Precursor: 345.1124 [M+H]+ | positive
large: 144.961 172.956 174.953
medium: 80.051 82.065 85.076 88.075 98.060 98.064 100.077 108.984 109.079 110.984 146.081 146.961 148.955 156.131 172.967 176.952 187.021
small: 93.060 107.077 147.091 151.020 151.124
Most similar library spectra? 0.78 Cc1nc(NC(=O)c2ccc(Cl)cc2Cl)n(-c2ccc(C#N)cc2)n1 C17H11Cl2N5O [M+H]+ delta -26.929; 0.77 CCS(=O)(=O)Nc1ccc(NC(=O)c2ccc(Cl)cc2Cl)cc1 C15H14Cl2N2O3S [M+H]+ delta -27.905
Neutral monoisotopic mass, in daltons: 344.1058
Molecular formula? C16H22Cl2N2O2
The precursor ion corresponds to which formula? C16H23Cl2N2O2+
Suggested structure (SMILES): CC(C)CN1CCOC(CNC(=O)c2cc(Cl)cc(Cl)c2)C1
Compound: 3,5-dichloro-N-{[4-(2-methylpropyl)morpholin-2-yl]methyl}benzamide
MS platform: Bruker timsTOF Pro 2
CE: 60 eV
CCS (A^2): 180.0
